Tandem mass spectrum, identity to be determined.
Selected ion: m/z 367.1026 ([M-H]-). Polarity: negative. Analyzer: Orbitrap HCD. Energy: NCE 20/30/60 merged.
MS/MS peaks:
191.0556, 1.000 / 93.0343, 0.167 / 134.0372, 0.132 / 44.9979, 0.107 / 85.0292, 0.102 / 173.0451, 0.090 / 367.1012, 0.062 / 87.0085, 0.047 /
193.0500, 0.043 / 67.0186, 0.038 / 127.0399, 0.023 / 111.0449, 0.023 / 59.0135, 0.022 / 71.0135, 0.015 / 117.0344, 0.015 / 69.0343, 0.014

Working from [M-H]-: M = 367.1026 + 1.0073 = 368.1099 Da.
5 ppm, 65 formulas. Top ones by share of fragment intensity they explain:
C11H21N4O8P +0.5 ppm, 100%
C15H22F2O6S -1.7 ppm, 100%
C11H13FN10O4 -1.8 ppm, 100%
C10H17FN6O8 +1.9 ppm, 100%
C17H20O9 -2.3 ppm, 100%
Rather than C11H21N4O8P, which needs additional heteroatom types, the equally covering C17H20O9 is selected (-2.3 ppm, RDBE 8).
Taking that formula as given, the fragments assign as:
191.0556 C7H11O6-, loss of a feruloyl unit (C10H8O3); quinate
134.0372 C8H6O2-, loss of C9H13O7
93.0343 C6H5O-, loss of C11H14O8
85.0292 C4H5O2-, loss of C13H14O7
44.9979 CHO2-, loss of C16H18O7
Explained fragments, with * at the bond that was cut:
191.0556 *OC1CC(O)(C(=O)O)CC(O)C1O
134.0372 *C=Cc1ccc(O)c(O*)c1
93.0343 *c1ccc(O)c(*)c1
Best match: O=C(O)C1(O)CC(O)C(O)C(OC(=O)C=Cc2ccc(O)c(OC)c2)C1 [C17H20O9]
NPClassifier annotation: Shikimates and Phenylpropanoids > Phenylpropanoids (C6-C3) > Cinnamic acids and derivatives
